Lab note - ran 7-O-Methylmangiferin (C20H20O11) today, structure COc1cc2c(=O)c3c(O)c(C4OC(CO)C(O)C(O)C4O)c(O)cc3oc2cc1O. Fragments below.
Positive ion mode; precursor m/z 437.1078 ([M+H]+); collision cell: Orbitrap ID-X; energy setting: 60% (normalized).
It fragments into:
# 5 to 30%
256.0361 270.0521 272.0314 274.0472 275.0551 284.0316 285.0757 288.0627 298.0471 299.0547 302.0421 309.0757 312.0629 313.0708 317.0655 327.0860 353.0650
# over 30%
271.0599 287.0549
